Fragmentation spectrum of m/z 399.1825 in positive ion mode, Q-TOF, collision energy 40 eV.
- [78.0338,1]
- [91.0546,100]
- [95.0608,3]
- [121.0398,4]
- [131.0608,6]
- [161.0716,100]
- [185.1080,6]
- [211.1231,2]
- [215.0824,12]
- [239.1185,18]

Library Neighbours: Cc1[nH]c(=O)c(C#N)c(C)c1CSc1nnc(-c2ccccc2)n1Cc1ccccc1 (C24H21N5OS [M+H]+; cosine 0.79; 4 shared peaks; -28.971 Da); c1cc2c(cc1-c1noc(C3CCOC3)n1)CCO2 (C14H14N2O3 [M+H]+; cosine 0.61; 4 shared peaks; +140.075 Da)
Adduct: [M+H]+
Formula: C24H22N4O2
Fragments: 239.1185 C15H15N2O+, 215.0824 C12H11N2O2+, 185.1080 C12H13N2+, 161.0716 C9H9N2O+, 131.0608 C8H7N2+, 121.0398 C6H5N2O+, 95.0608 C5H7N2+, 91.0546 C7H7+
Smiles: c12ncn(CCC(=O)N(Cc3ccccc3)c3ccccn3)c(=O)c1cccc2C
Name: N-benzyl-3-(8-methyl-4-oxo-3,4-dihydroquinazolin-3-yl)-N-(pyridin-2-yl)propanamide
